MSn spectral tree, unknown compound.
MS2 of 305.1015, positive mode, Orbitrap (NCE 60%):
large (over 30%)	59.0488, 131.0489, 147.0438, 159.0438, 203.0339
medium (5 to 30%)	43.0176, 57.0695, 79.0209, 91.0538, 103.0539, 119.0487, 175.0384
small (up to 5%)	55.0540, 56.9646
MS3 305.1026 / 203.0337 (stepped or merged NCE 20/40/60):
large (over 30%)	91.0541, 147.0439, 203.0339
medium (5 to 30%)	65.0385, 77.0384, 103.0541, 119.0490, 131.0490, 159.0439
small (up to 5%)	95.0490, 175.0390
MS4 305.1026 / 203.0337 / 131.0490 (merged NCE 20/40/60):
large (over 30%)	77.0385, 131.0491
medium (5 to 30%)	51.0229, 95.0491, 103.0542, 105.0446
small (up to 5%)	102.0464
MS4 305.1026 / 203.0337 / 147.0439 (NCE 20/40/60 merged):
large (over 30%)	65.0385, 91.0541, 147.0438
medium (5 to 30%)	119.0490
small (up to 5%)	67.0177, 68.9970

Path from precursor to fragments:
C16H17O6+, minus C5H10O2 gives C11H7O4+, minus C2O2 gives C9H7O2+
Adduct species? [M+H]+. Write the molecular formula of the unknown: C16H16O6. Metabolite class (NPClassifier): Shikimates and Phenylpropanoids > Coumarins. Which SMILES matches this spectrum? c1(=O)ccc2c(OCC(O)C(C)(C)O)c3ccoc3cc2o1. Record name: Oxypeucedanin.
